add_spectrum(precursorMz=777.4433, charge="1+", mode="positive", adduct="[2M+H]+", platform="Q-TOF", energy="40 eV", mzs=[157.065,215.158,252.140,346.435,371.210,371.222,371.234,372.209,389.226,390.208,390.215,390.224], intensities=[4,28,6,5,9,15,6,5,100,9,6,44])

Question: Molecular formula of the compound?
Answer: C22H29FN2O3
Question: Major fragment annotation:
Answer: 157.065 C11H9O+
Question: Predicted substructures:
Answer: amide, alcohol, benzene ring, piperidine
Question: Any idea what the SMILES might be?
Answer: CC(C)C(F)C(=O)NCC1(O)CCN(C(=O)c2ccc3c(c2)CCC=C3)CC1
